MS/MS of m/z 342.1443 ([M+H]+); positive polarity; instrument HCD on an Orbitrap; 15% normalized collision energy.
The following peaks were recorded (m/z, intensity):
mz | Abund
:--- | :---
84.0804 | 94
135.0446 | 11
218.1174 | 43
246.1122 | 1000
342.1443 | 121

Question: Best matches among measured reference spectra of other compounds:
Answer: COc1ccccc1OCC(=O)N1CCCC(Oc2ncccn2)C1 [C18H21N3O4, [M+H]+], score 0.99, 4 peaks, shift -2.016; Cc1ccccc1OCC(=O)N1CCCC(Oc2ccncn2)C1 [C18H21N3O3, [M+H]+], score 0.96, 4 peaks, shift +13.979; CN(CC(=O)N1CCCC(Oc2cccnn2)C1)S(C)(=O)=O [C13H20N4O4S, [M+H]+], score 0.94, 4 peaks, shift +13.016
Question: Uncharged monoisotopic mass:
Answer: 341.1376
Question: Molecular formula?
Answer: C18H19N3O4
Question: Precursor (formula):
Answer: C18H20N3O4+
Question: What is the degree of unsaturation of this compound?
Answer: 11
Question: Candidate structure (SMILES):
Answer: n1ccnc(OC2CCCN(C(=O)C3COc4ccccc4O3)C2)c1
